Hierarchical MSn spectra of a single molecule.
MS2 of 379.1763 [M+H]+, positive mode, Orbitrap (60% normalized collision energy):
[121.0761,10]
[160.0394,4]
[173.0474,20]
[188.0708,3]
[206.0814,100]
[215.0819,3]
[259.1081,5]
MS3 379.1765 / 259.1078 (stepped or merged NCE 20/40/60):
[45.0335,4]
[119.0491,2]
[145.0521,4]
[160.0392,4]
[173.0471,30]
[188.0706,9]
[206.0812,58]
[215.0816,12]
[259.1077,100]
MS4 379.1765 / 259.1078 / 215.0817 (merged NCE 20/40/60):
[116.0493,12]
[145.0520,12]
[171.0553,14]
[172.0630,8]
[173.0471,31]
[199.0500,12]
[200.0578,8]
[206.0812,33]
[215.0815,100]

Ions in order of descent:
C21H23N4O3+, minus C7H8N2 gives C14H15N2O3+, minus C2H4O gives C12H11N2O2+
formula: C21H22N4O3
smiles: COc1ccc2nc(C(=O)N3CCN(c4ccccn4)CC3)cc(OC)c2c1
